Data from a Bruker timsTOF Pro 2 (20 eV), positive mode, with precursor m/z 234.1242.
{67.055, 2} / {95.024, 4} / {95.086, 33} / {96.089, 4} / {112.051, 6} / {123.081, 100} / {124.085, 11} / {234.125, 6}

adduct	[M+H-CH3OH]+
neutral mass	265.1426
formula	C13H19N3O3
smiles	COC(=O)C1CCCCCC1NC(=O)c1cc[nH]n1
name	methyl 2-(1H-pyrazole-3-amido)cycloheptane-1-carboxylate
